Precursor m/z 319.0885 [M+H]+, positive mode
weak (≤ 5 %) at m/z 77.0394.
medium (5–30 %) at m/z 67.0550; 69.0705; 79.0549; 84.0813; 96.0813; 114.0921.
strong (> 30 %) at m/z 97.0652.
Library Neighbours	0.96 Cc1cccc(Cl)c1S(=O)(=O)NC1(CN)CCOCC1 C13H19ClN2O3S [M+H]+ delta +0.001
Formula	C13H19ClN2O3S
Diagnostic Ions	77.0394 = phenyl
Smiles	Cc1ccc(Cl)c(S(=O)(=O)NC2(CN)CCOCC2)c1
Name	N-[4-(aminomethyl)oxan-4-yl]-2-chloro-5-methylbenzene-1-sulfonamide
Instrument	Bruker timsTOF Pro 2
Collision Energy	40 eV
Ccs	172.2
